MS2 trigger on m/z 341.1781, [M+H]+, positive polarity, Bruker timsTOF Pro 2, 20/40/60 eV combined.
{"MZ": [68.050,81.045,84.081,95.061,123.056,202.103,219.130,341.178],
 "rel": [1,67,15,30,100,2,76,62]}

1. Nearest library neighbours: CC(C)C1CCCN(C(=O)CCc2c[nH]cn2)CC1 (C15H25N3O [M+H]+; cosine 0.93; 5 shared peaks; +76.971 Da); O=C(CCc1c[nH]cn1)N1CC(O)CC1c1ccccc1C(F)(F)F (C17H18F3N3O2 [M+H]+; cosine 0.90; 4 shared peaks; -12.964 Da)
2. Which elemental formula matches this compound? C19H21FN4O
3. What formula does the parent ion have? C19H22FN4O+
4. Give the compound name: 1-[4-(6-fluoro-1H-indol-3-yl)piperidin-1-yl]-3-(1H-imidazol-4-yl)propan-1-one
5. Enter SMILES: O=C(CCc1c[nH]cn1)N1CCC(c2c[nH]c3cc(F)ccc23)CC1
